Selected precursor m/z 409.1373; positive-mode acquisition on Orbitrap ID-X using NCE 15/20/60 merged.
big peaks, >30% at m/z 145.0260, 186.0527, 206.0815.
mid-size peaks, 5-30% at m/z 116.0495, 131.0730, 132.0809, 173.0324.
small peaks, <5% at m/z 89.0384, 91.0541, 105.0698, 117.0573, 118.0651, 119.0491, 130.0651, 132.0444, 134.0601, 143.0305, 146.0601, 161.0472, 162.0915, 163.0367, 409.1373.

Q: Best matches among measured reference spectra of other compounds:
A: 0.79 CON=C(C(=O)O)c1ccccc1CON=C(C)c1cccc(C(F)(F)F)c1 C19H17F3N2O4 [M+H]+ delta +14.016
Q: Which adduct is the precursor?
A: [M+H]+
Q: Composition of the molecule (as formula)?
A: C20H19F3N2O4
Q: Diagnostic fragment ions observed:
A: 91.0541 = benzyl/tropylium
Q: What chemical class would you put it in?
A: Benzene and substituted derivatives / Trifluoromethylbenzenes
Q: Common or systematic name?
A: Trifloxystrobin
Q: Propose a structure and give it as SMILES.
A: c1(CON=C(C)c2cccc(C(F)(F)F)c2)ccccc1C(=NOC)C(=O)OC
